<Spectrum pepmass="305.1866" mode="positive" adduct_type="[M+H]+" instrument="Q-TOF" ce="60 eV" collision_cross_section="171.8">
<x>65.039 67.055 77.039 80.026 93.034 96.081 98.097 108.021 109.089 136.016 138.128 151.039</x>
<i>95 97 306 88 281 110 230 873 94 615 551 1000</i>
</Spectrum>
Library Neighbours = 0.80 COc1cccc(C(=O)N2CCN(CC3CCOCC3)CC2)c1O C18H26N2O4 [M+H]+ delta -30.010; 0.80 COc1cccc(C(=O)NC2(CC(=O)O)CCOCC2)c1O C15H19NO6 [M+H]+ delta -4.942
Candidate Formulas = C14H25FN2O4 (-1.7 ppm), C17H24N2O3 (+2.1 ppm), C15H21FN6 (-6.1 ppm); 15 CHNOPSFCl formulas within 10 ppm
Formula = C17H24N2O3
Name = N-[(1-cyclopropylpiperidin-4-yl)methyl]-2-hydroxy-3-methoxybenzamide
Smiles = c1(OC)cccc(C(=O)NCC2CCN(C3CC3)CC2)c1O
